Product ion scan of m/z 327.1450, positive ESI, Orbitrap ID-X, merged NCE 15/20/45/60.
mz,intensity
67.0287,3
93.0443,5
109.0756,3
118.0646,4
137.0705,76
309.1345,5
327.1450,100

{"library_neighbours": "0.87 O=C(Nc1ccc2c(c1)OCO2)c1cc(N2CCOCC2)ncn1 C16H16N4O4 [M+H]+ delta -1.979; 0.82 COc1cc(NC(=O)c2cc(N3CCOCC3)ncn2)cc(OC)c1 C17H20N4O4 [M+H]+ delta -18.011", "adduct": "[M+H]+", "formula": "C17H18N4O3", "fragments": "309.1345 C17H17N4O2+, 118.0646 C8H8N+", "neutral_losses": "H2O (water) to 309.1345", "smiles": "CC(=O)c1ccc(NC(=O)c2cc(N3CCOCC3)ncn2)cc1"}
